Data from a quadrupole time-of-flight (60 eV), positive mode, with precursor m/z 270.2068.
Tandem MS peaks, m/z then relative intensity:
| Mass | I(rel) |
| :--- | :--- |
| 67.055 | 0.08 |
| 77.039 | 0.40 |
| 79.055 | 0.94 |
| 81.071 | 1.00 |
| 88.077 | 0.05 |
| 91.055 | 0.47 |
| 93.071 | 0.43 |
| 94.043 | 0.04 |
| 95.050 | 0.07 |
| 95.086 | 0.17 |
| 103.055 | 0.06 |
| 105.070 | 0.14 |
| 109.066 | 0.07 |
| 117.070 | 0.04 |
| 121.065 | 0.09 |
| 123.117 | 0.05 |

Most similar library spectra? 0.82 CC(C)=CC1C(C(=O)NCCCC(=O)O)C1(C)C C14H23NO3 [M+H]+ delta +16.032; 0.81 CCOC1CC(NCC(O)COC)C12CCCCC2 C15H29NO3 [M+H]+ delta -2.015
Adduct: [M+H]+
Possible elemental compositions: C15H27NO3 (+1.6 ppm), C8H24FN7O2 (+7.3 ppm), C13H24FN5 (-7.6 ppm)
Proposed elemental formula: C15H27NO3
Major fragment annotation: 121.065 C8H9O+, 105.070 C8H9+, 95.086 C7H11+, 93.071 C7H9+, 91.055 C7H7+, 81.071 C6H9+, 79.055 C6H7+, 77.039 C6H5+
What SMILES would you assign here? COCC(O)CN(C)C(=O)C1C(C=C(C)C)C1(C)C
Title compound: N-(2-hydroxy-3-methoxypropyl)-N,2,2-trimethyl-3-(2-methylprop-1-en-1-yl)cyclopropane-1-carboxamide
